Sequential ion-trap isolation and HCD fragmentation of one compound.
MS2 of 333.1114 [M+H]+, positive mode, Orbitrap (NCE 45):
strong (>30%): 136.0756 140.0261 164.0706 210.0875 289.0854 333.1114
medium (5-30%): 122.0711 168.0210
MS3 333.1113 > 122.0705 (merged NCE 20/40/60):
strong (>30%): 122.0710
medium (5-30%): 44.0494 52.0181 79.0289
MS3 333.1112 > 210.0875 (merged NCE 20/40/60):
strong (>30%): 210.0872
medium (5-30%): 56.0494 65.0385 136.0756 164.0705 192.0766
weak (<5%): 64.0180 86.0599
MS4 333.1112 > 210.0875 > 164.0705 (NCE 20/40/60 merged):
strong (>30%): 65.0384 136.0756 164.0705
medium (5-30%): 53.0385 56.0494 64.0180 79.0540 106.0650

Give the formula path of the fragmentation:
C16H18ClN4O2+ -(C10H10ClNO2)-> C6H8N3+
Chemical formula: C16H17ClN4O2
Best-matching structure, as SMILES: Cc1ccc(NC(=O)c2ccc(N3CCOCC3)nn2)cc1Cl
